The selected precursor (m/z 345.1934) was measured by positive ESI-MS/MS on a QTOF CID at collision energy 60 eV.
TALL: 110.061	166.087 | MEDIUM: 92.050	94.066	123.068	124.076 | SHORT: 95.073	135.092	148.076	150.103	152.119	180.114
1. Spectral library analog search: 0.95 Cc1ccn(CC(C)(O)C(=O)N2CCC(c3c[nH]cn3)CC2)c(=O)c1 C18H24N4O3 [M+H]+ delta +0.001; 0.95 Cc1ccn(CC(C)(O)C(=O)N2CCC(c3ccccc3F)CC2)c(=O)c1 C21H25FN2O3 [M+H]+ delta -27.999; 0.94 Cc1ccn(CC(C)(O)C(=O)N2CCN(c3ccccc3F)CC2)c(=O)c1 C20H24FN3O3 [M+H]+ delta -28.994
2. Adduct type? [M+H]+
3. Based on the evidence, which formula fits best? C18H24N4O3
4. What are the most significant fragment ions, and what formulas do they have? 166.087 C9H12NO2+, 110.061 C6H8NO+, 92.050 C6H6N+
5. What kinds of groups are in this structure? amide, alcohol, pyridine, piperidine, pyrazole
6. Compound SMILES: c1cc(C2CCN(C(=O)C(C)(O)Cn3ccc(C)cc3=O)CC2)[nH]n1
